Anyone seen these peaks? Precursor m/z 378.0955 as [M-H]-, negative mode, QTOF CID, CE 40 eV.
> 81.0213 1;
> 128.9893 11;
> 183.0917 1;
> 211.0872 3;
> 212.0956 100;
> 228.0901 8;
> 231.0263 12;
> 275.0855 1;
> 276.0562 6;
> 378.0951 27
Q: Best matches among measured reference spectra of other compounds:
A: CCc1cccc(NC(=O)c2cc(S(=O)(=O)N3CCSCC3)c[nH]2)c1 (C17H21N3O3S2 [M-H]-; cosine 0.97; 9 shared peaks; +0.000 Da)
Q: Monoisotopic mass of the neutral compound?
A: 379.1024
Q: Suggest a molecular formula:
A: C17H21N3O3S2
Q: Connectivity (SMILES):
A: Cc1cc(C)cc(NC(=O)c2cc(S(=O)(=O)N3CCSCC3)c[nH]2)c1
